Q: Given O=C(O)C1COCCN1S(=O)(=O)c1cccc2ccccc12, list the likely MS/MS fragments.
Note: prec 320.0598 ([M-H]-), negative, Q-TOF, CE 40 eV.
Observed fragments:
TALL, > 30 %	143.0506; 127.0558 [C10H7-]
MEDIUM, 5–30 %	232.0446 [C12H10NO2S-]; 207.0123; 191.0179 [C10H7O2S-]; 141.0709
